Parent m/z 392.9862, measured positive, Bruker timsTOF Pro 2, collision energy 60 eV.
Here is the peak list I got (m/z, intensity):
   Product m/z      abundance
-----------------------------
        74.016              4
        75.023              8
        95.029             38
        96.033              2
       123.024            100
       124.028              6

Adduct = [M+H]+
Precursor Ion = C14H10BrF4N2O2+
Fragments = 123.024 C7H4FO+, 95.029 C6H4F+
Formula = C14H9BrF4N2O2
Smiles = O(CC(F)(F)F)c1ncc(Br)cc1NC(=O)c1ccccc1F
